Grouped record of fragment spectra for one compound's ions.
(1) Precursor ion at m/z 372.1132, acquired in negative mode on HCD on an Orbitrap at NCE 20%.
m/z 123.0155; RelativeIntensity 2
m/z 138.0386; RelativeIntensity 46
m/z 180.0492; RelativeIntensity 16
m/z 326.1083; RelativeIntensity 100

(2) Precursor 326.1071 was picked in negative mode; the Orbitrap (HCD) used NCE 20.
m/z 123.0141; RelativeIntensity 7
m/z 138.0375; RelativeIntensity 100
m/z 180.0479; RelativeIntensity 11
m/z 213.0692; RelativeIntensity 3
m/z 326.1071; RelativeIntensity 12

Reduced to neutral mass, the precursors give 327.1150 from 372.1132 as [M+HCOO]-, 327.1144 from 326.1071 as [M-H]-.
FORMULA: C16H17N5OS
FRAGMENTS: from the [M+HCOO]- precursor, 326.1083 C16H16N5OS-; 180.0492 C9H10NOS-; 138.0386 C7H8NS-
SMILES: c1(NC(=O)CCNc2cnc3cnccn23)ccc(SC)cc1
NAME: 3-({IMIDAZO[1,2-A]PYRAZIN-3-YL}AMINO)-N-[4-(METHYLSULFANYL)PHENYL]PROPANAMIDE
